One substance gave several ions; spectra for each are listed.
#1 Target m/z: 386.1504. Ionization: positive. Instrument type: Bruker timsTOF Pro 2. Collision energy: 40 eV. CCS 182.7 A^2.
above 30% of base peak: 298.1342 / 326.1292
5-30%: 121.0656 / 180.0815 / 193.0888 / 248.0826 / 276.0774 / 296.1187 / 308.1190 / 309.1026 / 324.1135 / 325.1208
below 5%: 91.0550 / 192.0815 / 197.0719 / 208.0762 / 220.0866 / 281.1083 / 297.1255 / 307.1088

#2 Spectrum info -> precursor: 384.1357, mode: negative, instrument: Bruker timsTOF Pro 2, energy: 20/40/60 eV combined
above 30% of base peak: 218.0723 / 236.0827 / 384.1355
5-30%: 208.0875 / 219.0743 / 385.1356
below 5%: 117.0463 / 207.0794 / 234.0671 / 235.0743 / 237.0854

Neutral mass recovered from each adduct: 385.1431 from 386.1504 as [M+H]+; 385.1430 from 384.1357 as [M-H]-.
Which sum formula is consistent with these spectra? C23H19N3O3. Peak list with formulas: from the [M+H]+ precursor, 326.1292 C21H16N3O+, 308.1190 C21H14N3+, 248.0826 C15H10N3O+, 180.0815 C13H10N+, 121.0656 C8H9O+. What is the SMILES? COC(C(=O)Nc1ccccc1-c1nc2ccccc2[nH]c1=O)c1ccccc1. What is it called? 2-methoxy-N-[2-(3-oxo-3,4-dihydroquinoxalin-2-yl)phenyl]-2-phenylacetamide.
